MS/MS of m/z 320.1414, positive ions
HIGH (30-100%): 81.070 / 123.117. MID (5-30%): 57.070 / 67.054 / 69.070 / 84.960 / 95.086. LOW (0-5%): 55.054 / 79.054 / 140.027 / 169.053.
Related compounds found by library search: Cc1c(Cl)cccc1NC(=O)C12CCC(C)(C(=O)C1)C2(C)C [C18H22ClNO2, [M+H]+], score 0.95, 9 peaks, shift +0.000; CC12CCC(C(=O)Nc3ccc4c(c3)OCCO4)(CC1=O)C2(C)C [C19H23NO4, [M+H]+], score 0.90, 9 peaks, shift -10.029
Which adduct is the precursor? [M+H]+
What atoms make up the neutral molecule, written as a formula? C18H22ClNO2
Key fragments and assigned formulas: 123.117 C9H15+, 95.086 C7H11+, 81.070 C6H9+, 67.054 C5H7+, 57.070 C4H9+
Structurally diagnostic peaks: 57.070 = butyl cation
Which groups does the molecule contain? amide; ketone; benzene ring; aryl chloride
Structure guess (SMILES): Cc1ccc(NC(=O)C23CCC(C)(C(=O)C2)C3(C)C)cc1Cl
Instrument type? Orbitrap ID-X
Collision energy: NCE 60%
